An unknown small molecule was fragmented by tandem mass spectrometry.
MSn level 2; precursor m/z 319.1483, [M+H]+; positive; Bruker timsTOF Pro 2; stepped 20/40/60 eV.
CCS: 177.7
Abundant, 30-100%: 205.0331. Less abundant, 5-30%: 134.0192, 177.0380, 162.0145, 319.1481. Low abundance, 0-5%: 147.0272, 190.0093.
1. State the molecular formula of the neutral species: C17H22N2O2S
2. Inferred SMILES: Cc1c(C(=O)N2CCC(CN)CC2)sc2ccc(OC)cc12
